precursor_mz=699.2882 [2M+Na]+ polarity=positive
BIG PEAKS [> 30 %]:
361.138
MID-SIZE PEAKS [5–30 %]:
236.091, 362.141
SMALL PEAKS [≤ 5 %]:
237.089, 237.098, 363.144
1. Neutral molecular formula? C17H18N6O2
2. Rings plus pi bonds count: 12
3. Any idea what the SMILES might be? Cc1cc(C)n(-c2ccc(-c3noc(CNC(=O)C4CC4)n3)cn2)n1
4. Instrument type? Bruker timsTOF Pro 2
5. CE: 40 eV
6. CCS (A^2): 252.5
